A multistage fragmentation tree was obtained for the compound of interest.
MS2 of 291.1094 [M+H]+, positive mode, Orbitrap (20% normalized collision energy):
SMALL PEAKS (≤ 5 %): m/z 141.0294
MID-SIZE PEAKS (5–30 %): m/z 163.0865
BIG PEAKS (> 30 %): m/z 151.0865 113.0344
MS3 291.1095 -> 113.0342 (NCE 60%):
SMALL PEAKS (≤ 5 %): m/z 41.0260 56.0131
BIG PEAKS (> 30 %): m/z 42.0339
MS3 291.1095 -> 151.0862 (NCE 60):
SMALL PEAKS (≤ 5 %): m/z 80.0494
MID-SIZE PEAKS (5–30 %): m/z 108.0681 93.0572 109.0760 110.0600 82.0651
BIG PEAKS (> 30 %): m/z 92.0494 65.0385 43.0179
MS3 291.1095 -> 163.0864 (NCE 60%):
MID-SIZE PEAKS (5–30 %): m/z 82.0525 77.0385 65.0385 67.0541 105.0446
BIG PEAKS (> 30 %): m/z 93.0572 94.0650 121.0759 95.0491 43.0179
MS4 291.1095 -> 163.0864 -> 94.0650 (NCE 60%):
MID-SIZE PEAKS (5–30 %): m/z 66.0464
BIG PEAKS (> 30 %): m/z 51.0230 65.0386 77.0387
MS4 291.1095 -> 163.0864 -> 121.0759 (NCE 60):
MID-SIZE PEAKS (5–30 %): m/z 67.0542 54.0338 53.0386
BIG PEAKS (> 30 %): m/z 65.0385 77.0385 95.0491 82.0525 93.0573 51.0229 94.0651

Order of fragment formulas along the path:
C13H15N4O4+ -(C9H10N2O2)-> C4H5N2O2+
C13H15N4O4+ -(C5H4N2O3)-> C8H11N2O+
C13H15N4O4+ -(C4H4N2O3)-> C9H11N2O+ -(C3H3NO)-> C6H8N+
C13H15N4O4+ -(C4H4N2O3)-> C9H11N2O+ -(C2H2O)-> C7H9N2+
Q: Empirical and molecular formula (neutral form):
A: C13H14N4O4
Q: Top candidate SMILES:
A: CC(=O)Nc1ccc(NC(=O)CN2CC(=O)NC2=O)cc1
